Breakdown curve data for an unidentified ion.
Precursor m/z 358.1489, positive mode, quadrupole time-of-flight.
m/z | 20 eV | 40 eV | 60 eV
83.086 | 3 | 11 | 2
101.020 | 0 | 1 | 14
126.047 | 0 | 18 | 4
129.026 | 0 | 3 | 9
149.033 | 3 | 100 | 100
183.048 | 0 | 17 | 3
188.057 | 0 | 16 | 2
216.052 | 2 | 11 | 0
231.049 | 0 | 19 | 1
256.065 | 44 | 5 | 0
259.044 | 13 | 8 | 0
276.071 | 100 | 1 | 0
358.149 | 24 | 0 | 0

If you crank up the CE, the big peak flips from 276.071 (C9H9F3N5O2+) to 149.033 (C5H4F3N2+).
adduct: [M+H]+
fragments: 276.071 C9H9F3N5O2+; 259.044 C9H6F3N4O2+; 256.065 C9H8F2N5O2+; 231.049 C8H6F3N4O+; 216.052 C9H6N5O2+; 149.033 C5H4F3N2+; 83.086 C6H11+
formula: C15H18F3N5O2
smiles: O=C(Cc1noc(Cn2ccc(C(F)(F)F)n2)n1)NC1CCCCC1
name: N-cyclohexyl-2-(5-{[3-(trifluoromethyl)-1H-pyrazol-1-yl]methyl}-1,2,4-oxadiazol-3-yl)acetamide
